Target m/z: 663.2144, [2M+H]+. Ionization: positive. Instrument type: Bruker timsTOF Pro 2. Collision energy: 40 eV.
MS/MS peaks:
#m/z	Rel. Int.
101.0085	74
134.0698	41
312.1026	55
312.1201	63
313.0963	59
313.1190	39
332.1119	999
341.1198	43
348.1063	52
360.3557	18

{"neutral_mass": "331.1045", "formula": "C16H12F3N5", "fragments": "332.1119 C16H13F3N5+; 312.1026 C16H12F2N5+; 134.0698 C7H8N3+", "rdbe": "12", "smiles": "c1(C#N)cc(C(F)(F)F)ccc1NCCc1nnc2ccccn12"}
